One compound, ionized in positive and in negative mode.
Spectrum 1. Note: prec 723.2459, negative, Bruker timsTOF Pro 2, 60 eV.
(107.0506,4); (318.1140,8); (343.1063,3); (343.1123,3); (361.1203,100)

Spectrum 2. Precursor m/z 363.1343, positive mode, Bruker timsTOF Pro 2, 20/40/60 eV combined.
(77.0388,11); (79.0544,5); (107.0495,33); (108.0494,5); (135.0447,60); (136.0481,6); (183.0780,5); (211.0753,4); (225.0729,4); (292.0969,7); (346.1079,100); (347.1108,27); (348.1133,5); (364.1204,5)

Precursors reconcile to 362.1266 from 723.2459 as [2M-H]-, 362.1270 from 363.1343 as [M+H]+.
FORMULA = C21H18N2O4
FRAGMENTS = from the [2M-H]- precursor, 361.1203 C21H17N2O4-, 318.1140 C20H16NO3-, 107.0506 C7H7O-
SMILES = Cc1ccc(O)cc1C(=O)Nc1ccc(Oc2cccc(C(N)=O)c2)cc1
